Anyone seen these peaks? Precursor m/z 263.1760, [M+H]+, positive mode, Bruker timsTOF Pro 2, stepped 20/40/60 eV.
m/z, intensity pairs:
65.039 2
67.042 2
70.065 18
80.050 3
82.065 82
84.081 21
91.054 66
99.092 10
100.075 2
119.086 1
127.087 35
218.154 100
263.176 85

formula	C15H22N2O2
groups	amide, tertiary amine, benzene ring, pyrrolidine
smiles	NC(=O)CN1CCC(OCCCc2ccccc2)C1
